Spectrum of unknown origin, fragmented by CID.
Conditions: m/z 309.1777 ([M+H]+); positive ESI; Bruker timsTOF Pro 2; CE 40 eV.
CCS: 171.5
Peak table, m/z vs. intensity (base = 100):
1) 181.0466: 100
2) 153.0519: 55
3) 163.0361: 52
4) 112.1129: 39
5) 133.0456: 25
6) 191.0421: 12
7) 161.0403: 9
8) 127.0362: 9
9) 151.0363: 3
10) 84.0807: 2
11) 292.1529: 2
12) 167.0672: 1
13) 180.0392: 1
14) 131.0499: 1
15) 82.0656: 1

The [M+H]+ assignment implies a neutral mass of 309.1777 - 1.0073 = 308.1704 Da.
21 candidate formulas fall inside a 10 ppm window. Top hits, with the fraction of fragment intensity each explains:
C12H28N4OS2 -0.1 ppm, 52%
C17H22F2N2O +1.3 ppm, 96%
C7H20F4N8O +2.6 ppm, 52%
C11H24N4O6 +2.7 ppm, 84%
C20H21FN2 +5.0 ppm, 56%
The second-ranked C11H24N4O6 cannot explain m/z 161.0403, whereas C17H22F2N2O assigns it as C10H6FO+.
Preferred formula C17H22F2N2O -- +1.3 ppm, RDBE 7, strongest fragment support.
Annotated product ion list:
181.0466 C10H7F2O+, loss of C7H16N2
163.0361 C10H5F2+, loss of C7H18N2O
161.0403 C10H6FO+, loss of C7H17FN2
153.0519 C9H7F2+, loss of C8H16N2O
151.0363 C9H5F2+, loss of C8H18N2O
127.0362 C7H5F2+, loss of C10H18N2O
112.1129 C7H14N+, loss of C10H9F2NO
Here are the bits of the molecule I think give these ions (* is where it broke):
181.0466 *C(=O)C1CC1c1cccc(F)c1F
153.0519 *C1CC1c1cccc(F)c1F
151.0363 *C1CC1c1cccc(F)c1F
127.0362 *C(*)c1cccc(F)c1F
It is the C17H22F2N2O compound drawn as CC(N)C1CCCN(C(=O)C2CC2c2cccc(F)c2F)C1.
